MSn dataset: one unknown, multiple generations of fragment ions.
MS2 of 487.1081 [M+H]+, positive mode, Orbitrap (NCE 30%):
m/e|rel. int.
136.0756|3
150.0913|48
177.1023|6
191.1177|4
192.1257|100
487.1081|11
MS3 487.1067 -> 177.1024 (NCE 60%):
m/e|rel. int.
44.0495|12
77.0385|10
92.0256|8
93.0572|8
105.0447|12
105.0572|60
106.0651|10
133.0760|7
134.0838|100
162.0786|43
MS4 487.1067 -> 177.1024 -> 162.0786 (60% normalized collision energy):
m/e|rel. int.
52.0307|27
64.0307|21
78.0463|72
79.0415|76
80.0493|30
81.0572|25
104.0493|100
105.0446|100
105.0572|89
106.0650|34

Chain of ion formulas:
C20H22F3N4O3S2+ -(C10H9F3N2O2S2)-> C10H13N2O+ -(CH3)-> C9H10N2O+
Elemental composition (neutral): C20H21F3N4O3S2
State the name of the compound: 1-(3-METHOXYPHENYL)-4-({2-METHYL-5-[5-(TRIFLUOROMETHYL)-1H-PYRAZOL-3-YL]THIOPHEN-3-YL}SULFONYL)PIPERAZINE
What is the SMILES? COc1cccc(N2CCN(S(=O)(=O)c3cc(-c4cc(C(F)(F)F)[nH]n4)sc3C)CC2)c1
